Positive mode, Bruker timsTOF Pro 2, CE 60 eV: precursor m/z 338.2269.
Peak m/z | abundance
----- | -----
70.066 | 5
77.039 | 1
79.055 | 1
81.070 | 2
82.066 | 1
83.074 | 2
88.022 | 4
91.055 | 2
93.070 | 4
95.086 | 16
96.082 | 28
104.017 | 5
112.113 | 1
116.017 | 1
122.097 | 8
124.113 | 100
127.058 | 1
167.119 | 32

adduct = [M+H]+
formula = C18H31N3OS
fragments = 167.119 C9H15N2O+; 124.113 C8H14N+; 122.097 C8H12N+; 96.082 C6H10N+; 95.086 C7H11+
smiles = O=C(NC1CCN2CCCC2C1)N1CCSC2(CCCCC2)C1
